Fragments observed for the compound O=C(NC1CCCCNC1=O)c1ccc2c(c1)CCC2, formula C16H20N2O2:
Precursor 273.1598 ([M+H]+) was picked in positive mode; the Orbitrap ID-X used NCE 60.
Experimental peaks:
145.0644 100 C10H9O+
135.0801 42
115.0539 35 C9H7+
145.0758 29 C9H9N2+
91.0539 12 C7H7+
117.0696 8 C9H9+
97.0072 5 C8H+
84.0804 3 C5H10N+
125.0021 2 C9HO+
